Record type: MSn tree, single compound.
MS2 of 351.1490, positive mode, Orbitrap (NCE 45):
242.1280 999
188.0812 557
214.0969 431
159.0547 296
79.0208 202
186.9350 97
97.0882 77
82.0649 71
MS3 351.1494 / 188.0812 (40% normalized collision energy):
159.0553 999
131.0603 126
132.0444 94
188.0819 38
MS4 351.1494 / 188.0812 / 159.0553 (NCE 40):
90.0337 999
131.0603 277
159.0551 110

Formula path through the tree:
C16H23N4O3S+, minus C6H13NO2S gives C10H10N3O+, minus CH3N gives C9H7N2O+
{"adduct": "[M+H]+", "formula": "C16H22N4O3S", "smiles": "CN(C1CCCN(c2nc3ccccc3c(=O)n2C)C1)S(C)(=O)=O"}
